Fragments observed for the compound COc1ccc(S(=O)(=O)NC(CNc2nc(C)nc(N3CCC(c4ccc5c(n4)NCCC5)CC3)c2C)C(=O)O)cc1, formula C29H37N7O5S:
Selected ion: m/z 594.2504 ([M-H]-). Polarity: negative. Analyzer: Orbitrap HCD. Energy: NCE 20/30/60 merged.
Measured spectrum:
{63.9620,19  106.0420,9  137.0829,11  149.0827,8  155.9877,4  171.0116,100  186.0222,11  212.0379,56  337.2132,24  594.2485,98}
